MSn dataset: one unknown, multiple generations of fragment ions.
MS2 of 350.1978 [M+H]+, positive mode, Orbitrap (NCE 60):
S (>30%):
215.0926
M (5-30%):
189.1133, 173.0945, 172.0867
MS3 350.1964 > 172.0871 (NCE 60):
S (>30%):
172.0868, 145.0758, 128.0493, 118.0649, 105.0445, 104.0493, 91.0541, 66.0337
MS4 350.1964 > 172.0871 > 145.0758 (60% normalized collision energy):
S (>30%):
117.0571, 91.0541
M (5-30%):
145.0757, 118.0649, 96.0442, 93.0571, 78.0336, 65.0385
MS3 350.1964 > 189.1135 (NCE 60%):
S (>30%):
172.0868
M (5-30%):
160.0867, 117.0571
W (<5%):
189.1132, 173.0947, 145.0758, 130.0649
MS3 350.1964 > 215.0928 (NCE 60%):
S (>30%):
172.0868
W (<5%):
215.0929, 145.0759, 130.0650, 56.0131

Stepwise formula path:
C20H24N5O+ -(C10H14N2O)-> C10H10N3+ -(CHN)-> C9H9N2+
C20H24N5O+ -(C10H11NO)-> C10H13N4+
C20H24N5O+ -(C9H13N)-> C11H11N4O+
{"formula": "C20H23N5O", "smiles": "Cn1nc(-c2cccnc2)cc1CNC(=O)NCCCc1ccccc1"}
